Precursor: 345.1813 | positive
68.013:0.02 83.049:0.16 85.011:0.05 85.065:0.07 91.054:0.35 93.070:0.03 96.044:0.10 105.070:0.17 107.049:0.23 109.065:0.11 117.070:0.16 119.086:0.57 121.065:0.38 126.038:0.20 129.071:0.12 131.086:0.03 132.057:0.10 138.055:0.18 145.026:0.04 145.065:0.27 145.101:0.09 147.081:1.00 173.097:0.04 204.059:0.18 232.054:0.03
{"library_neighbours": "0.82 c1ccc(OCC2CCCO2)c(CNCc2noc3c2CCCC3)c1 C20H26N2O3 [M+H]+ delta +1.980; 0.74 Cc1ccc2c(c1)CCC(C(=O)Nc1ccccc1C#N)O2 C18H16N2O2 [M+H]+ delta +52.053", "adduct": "[M+H]+", "candidate_formulas": "C19H24N2O4 (+1.2 ppm), C12H21FN8O3 (+5.7 ppm), C10H23F3N8S (+6.3 ppm); 51 CHNOPSFCl formulas within 10 ppm", "formula": "C19H24N2O4", "fragments": "147.081 C10H11O+, 145.065 C10H9O+, 138.055 C7H8NO2+, 121.065 C8H9O+, 119.086 C9H11+, 107.049 C7H7O+, 105.070 C8H9+, 91.054 C7H7+", "smiles": "C(C)c1noc(C)c1C(=O)NCc1ccc(OCC2CCCO2)cc1", "instrument": "Bruker timsTOF Pro 2", "collision_energy": "40 eV", "ccs": "177.9"}
